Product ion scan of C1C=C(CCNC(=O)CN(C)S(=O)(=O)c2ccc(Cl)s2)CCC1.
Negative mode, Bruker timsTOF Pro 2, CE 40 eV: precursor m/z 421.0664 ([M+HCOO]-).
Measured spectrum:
m/z (Th)|I|Ion
80.9805|65|C4HS-
116.9553|4|C4H2ClS-
116.9585|7|
339.0846|100|C15H19N2O3S2-
340.0835|5|
Collision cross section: 192.7
